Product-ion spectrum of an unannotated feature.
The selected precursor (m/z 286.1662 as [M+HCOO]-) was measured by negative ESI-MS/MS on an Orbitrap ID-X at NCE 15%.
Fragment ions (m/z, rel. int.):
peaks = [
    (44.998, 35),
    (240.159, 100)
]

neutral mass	241.1678
precursor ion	C14H24NO5-
fragments	240.159 C13H22NO3-
neutral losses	CH2O2 (formic acid from the adduct) to 240.159
formula	C13H23NO3
rdbe	3
class	Lipids and lipid-like molecules > Fatty Acyls > Fatty amides
groups	amide; alcohol
smiles	CC=CC=C(C)C(=O)NC(CO)C(C)(O)CC
